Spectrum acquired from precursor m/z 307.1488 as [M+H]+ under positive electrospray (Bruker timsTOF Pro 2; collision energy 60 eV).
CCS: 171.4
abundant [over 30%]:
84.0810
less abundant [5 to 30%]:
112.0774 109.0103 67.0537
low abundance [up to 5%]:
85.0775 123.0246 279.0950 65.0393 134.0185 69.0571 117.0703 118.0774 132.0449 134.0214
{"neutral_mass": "306.1402", "candidate_formulas": "C14H27O3PS (-1.1 ppm), C10H21F3N2O5 (+4.1 ppm), C16H22N2O2S (+4.3 ppm), C18H23ClO2 (+9.4 ppm); 33 CHNOPSFCl formulas within 10 ppm", "formula": "C16H22N2O2S", "precursor_ion": "C16H23N2O2S+", "diagnostic_ions": "84.0810 = tetrahydropyridinium (piperidine type)", "groups": "amide, lactam, thioether, benzene ring", "smiles": "CC(CNC(=O)CN1CCCCC1=O)Sc1ccccc1", "name": "2-(2-oxopiperidin-1-yl)-N-[2-(phenylsulfanyl)propyl]acetamide"}
